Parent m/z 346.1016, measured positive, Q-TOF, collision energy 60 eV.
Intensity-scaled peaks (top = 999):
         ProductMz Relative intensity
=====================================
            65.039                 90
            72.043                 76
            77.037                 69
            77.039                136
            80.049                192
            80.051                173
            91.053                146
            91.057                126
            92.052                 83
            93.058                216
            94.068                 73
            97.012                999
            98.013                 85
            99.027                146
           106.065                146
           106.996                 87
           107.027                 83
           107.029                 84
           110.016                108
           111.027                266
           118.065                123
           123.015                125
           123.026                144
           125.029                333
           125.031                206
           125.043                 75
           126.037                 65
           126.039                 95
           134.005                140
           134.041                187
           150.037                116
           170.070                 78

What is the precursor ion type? [M+H]+. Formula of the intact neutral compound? C17H16FN3O2S. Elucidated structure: c1(F)ccc(C#N)cc1CNC(=O)N1CCOC(c2ccsc2)C1.
